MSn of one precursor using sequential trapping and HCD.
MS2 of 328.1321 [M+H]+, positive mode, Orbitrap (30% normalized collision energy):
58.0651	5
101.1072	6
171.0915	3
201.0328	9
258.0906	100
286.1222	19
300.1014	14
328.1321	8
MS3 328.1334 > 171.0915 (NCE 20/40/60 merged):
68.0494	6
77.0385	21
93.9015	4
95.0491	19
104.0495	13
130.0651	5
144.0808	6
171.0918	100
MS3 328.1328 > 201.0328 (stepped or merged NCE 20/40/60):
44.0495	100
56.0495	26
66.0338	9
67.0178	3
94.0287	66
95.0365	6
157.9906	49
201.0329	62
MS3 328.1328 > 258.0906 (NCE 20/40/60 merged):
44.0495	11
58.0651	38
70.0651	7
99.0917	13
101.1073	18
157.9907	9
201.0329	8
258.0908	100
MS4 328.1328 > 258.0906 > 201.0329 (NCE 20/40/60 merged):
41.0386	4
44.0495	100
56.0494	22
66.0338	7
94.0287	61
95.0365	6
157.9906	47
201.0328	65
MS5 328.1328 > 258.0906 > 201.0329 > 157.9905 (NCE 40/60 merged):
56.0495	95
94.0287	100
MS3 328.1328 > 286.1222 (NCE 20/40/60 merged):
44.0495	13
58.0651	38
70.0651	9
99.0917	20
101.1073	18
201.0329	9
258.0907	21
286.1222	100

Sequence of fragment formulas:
C14H22N3O4S+ -(C7H13NO)-> C7H9N2O3S+
C14H22N3O4S+ -(C4H6O)-> C10H16N3O3S+ -(C3H7N)-> C7H9N2O3S+ -(C2H5N)-> C5H4NO3S+
C14H22N3O4S+ -(C2H2O)-> C12H20N3O3S+
Formula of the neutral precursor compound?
C14H21N3O4S
Best-matching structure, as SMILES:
CCOc1ccncc1S(=O)(=O)N1CCCN(C(C)=O)CC1
